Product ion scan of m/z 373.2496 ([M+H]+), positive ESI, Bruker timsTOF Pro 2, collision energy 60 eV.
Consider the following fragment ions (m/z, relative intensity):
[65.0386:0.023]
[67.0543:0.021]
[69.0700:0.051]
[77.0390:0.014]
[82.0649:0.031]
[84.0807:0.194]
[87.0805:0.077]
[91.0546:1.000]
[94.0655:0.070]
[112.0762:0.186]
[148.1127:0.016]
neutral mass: 372.2413
precursor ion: C22H33N2O3+
diagnostic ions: 91.0546 = benzyl/tropylium; 84.0807 = tetrahydropyridinium (piperidine type)
formula: C22H32N2O3
rdbe: 8
groups: amide; alcohol; benzene ring; piperidine
smiles: CC(C)C(C)(O)C(=O)N1CCC(C(=O)N(Cc2ccccc2)C2CC2)CC1
